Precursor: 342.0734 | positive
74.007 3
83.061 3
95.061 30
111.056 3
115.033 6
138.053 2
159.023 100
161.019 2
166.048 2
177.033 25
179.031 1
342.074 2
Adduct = [M+H]+
Formula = C11H14F3N3O4S
Precursor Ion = C11H15F3N3O4S+
Name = (3S,4S)-1-[(1,2-dimethyl-1H-imidazol-4-yl)sulfonyl]-4-(trifluoromethyl)pyrrolidine-3-carboxylic acid
Smiles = Cc1nc(S(=O)(=O)N2CC(C(=O)O)C(C(F)(F)F)C2)cn1C
Instrument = Bruker timsTOF Pro 2
Collision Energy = 40 eV
Ccs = 167.7
